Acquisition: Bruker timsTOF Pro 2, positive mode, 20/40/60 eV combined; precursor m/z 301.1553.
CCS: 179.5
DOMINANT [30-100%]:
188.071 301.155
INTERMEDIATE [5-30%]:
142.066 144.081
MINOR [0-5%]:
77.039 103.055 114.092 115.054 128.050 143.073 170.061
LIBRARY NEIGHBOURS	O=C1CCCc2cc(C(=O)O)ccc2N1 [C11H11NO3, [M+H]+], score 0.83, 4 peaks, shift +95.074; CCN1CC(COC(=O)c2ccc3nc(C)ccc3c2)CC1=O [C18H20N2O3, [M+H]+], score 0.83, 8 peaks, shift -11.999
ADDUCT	[M+H]+
FORMULA	C17H20N2O3
PRECURSOR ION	C17H21N2O3+
FRAGMENTS	188.071 C11H10NO2+, 144.081 C10H10N+, 143.073 C10H9N+, 142.066 C10H8N+, 128.050 C9H6N+
SMILES	Cc1ccc2cc(C(=O)OCCC(=O)NC(C)C)ccc2n1
